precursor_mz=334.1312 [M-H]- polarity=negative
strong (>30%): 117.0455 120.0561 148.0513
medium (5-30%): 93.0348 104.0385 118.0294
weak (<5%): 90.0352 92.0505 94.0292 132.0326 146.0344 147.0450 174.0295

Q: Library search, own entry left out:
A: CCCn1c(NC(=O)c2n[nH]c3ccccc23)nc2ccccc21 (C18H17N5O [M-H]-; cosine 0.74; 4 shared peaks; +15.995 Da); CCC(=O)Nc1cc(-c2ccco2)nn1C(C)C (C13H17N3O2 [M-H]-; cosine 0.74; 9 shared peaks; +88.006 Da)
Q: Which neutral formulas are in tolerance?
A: C18H17N5O2 (+0.8 ppm), C12H24F3NO4S (+2.0 ppm), C18H25NOS2 (+2.1 ppm), C12H19F2N5O4 (-6.1 ppm); 48 CHNOPSFCl formulas within 10 ppm
Q: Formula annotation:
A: C18H17N5O2
Q: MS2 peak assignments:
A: 148.0513 C7H6N3O-; 120.0561 C6H6N3-; 118.0294 C7H4NO-; 117.0455 C7H5N2-; 104.0385 C6H4N2-
Q: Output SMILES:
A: CC(C)n1nc(-c2ccco2)cc1NC(=O)c1cnn2ccccc12
Q: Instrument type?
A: Bruker timsTOF Pro 2
Q: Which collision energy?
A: 60 eV
Q: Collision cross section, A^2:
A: 186.1
